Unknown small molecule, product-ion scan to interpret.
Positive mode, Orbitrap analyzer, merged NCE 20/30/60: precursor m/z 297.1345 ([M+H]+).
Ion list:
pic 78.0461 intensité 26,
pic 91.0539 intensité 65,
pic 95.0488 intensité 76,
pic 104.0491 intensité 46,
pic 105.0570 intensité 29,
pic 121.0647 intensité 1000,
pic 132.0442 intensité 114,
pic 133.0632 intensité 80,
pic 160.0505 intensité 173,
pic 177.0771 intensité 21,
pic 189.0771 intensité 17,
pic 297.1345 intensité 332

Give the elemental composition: C16H16N4O2
Which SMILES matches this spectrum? COc1ccc(CNC(=O)c2ccc3c(c2)nnn3C)cc1
Structure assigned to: N-[(4-METHOXYPHENYL)METHYL]-1-METHYL-1H-1,2,3-BENZOTRIAZOLE-5-CARBOXAMIDE
